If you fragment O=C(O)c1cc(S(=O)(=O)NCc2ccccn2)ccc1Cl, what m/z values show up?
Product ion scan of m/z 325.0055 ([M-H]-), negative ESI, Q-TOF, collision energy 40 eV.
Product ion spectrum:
BEGIN PEAKS
{77.0387, 9}
{94.9944, 14}
{117.0456, 12}
{138.9852, 44}
{245.0389, 100}
END PEAKS
Collision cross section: 183.0
